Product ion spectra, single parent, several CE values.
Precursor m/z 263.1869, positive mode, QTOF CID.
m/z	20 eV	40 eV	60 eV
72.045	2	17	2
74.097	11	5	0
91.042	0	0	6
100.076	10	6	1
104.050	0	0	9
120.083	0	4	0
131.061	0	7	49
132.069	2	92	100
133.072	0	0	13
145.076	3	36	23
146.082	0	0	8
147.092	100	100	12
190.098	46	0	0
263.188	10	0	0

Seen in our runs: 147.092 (C9H11N2+) tops the low-energy scan, 132.069 (C8H8N2+) tops the high-energy scan.
1. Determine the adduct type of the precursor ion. [M+H]+
2. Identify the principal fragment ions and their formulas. 190.098 C10H12N3O+; 147.092 C9H11N2+; 145.076 C9H9N2+; 132.069 C8H8N2+; 131.061 C8H7N2+; 74.097 C4H12N+; 72.045 C3H6NO+
3. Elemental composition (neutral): C14H22N4O
4. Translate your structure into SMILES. Cc1ccnc(C(NC(=O)N(CC)CC)C2CC2)n1
